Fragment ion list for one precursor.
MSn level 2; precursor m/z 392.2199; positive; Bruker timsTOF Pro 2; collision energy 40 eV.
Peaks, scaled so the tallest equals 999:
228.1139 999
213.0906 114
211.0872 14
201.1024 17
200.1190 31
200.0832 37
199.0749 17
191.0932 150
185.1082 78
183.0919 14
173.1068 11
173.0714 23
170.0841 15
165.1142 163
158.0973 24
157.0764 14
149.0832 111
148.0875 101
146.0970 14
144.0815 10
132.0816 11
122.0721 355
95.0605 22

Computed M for [M+H]+: 392.2199 - 1.0073 = 391.2126
formula_candidates=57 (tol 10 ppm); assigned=C21H25N7O; error=+1.4 ppm; rdbe=13
Assigned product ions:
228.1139 C13H14N3O+, loss of C8H12N4
200.1190 C12H14N3+, loss of C9H12N4O
200.0832 C11H10N3O+, loss of C10H16N4
191.0932 C9H11N4O+, loss of C12H15N3
185.1082 C12H13N2+, loss of C9H13N5O
165.1142 C8H13N4+, loss of C13H13N3O
149.0832 C7H9N4+, loss of C14H17N3O
148.0875 C8H10N3+, loss of C13H16N4O
122.0721 C6H8N3+, loss of C15H18N4O
Fragments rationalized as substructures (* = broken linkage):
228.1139 *C(=O)Nc1cnn(-c2cccc(C)c2)c1CC
200.1190 *Nc1cnn(-c2cccc(C)c2)c1CC
200.0832 *C(=O)Nc1cnn(-c2cccc(C)c2)c1*
191.0932 *C(=O)N1CCN(c2cnccn2)CC1
Result: N-[5-ethyl-1-(3-methylphenyl)-1H-pyrazol-4-yl]-4-(pyrazin-2-yl)piperazine-1-carboxamide | C21H25N7O | CCc1c(NC(=O)N2CCN(c3cnccn3)CC2)cnn1-c1cccc(C)c1
